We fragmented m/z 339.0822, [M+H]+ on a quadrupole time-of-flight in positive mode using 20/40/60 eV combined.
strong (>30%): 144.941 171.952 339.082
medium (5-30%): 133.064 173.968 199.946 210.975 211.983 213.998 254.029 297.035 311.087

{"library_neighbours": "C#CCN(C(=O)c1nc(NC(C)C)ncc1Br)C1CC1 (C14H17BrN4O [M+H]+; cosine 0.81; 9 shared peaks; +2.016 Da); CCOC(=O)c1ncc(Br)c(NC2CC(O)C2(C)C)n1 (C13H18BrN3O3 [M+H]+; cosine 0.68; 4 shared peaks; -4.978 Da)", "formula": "C14H19BrN4O", "fragments": "311.087 C13H20BrN4+, 297.035 C11H14BrN4O+, 254.029 C10H13BrN3+, 213.998 C7H9BrN3+, 211.983 C7H7BrN3+, 199.946 C5H3BrN3O+, 173.968 C4H5BrN3+, 171.952 C4H3BrN3+", "rdbe": "7", "groups": "amide; pyrimidine; aryl bromide", "smiles": "C=CCN(C(=O)c1nc(NC(C)C)ncc1Br)C1CC1"}
